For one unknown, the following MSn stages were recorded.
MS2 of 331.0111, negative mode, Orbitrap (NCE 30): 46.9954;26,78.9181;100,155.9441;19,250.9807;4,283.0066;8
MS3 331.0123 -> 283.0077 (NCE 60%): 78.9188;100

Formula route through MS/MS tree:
C12H16BrN2O2S- -(CH4S)-> C11H12BrN2O2-
{"adduct": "[M-H]-", "formula": "C12H17BrN2O2S", "smiles": "COC(CCSC)CNC(=O)c1cncc(Br)c1"}
